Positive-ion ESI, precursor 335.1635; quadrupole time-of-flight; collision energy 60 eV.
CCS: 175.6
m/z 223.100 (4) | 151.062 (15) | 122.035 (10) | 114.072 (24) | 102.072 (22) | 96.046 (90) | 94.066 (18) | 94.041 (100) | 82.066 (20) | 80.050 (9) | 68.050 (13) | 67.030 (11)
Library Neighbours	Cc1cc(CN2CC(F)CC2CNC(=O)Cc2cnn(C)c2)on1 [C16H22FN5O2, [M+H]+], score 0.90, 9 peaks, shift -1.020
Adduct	[M+H]+
Candidate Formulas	C9H25Cl2FN8 (-0.3 ppm), C17H23ClN4O (+0.6 ppm), C15H19FN6O2 (+2.6 ppm); 49 CHNOPSFCl formulas within 10 ppm
Formula	C15H19FN6O2
Smiles	N1(Cc2cc(C)no2)CC(F)CC1CNC(=O)c1nccnc1N
